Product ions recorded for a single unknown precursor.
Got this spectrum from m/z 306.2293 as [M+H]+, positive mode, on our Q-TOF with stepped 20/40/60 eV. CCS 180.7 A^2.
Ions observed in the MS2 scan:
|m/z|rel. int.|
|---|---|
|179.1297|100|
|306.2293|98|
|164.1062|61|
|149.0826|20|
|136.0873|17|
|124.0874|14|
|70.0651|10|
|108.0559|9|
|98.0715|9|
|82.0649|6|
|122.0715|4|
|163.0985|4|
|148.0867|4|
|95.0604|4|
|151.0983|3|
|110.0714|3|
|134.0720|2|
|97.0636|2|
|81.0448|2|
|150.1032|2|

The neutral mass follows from [M+H]+ as 306.2293 - 1.0073 = 305.2220 Da.
Entry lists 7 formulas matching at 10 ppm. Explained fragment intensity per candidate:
C16H27N5O +1.5 ppm, 100%
C14H32N3O2P -3.9 ppm, 56%
C15H32ClN3O -4.5 ppm, 50%
C15H31NO5 +5.9 ppm, 52%
The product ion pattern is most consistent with C16H27N5O (mass error +1.5 ppm, RDBE 6).
Going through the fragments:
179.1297 C9H15N4+, loss of C7H13NO
164.1062 C10H14NO+, loss of C6H14N4
149.0826 C7H9N4+, loss of C9H19NO
136.0873 C7H10N3+, loss of C9H18N2O
124.0874 C6H10N3+, loss of C10H18N2O
Substructure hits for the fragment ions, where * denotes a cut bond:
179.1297 *CN1CCN(c2cc(C)[nH]n2)CC1
149.0826 *c1cc(N2CCN(*)CC2)n[nH]1
The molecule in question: 2-[4-(5-methyl-1H-pyrazol-3-yl)piperazin-1-yl]-1-(3-methylpiperidin-1-yl)ethan-1-one (C16H27N5O), SMILES Cc1cc(N2CCN(CC(=O)N3CCCC(C)C3)CC2)n[nH]1.
